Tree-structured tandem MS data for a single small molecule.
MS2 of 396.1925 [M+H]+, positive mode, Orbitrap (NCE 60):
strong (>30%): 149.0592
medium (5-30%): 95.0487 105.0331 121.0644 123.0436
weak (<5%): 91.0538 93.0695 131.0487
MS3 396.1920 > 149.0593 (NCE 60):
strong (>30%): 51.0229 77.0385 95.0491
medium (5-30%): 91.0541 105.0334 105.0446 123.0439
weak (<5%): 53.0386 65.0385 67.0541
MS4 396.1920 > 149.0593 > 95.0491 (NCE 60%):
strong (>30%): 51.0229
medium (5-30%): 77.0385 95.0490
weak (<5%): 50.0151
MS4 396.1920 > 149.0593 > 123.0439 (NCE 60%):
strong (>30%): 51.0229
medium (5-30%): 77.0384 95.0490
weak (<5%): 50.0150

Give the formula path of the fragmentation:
C22H26N3O4+ -(C13H17N3O2)-> C9H9O2+ -(C3H2O)-> C6H7O+
C22H26N3O4+ -(C13H17N3O2)-> C9H9O2+ -(C2H2)-> C7H7O2+
Q: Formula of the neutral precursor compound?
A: C22H25N3O4
Q: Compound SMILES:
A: O=C(NCc1ccc2c(c1)OCCO2)NC1CCN(C(=O)c2ccccc2)CC1
